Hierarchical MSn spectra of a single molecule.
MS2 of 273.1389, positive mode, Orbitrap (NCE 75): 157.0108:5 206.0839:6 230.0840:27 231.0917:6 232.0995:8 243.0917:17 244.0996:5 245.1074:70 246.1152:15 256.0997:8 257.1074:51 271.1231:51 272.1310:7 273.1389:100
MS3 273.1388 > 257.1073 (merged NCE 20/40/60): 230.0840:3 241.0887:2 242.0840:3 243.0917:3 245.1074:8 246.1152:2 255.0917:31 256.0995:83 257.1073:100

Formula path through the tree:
C19H17N2+ -(CH4)-> C18H13N2+
Which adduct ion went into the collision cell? [M+H]+
Which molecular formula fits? C19H16N2
Which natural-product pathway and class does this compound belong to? Alkaloids; Tryptophan alkaloids; Carboline alkaloids
Can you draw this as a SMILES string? c1ccc2c3ccn4cc5c(cc4c-3nc2c1)CCCC5
Name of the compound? Sempervirene
Genus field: Gelsemium
